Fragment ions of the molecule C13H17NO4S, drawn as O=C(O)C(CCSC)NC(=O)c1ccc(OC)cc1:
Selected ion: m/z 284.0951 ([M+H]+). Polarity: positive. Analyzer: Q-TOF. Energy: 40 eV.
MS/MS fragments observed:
tall (> 30 %): 135.0453 [C8H7O2+]. medium (5–30 %): 77.0395 [C6H5+], 92.0266 [C6H4O+], 107.0502 [C7H7O+].
Ion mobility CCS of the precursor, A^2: 163.0
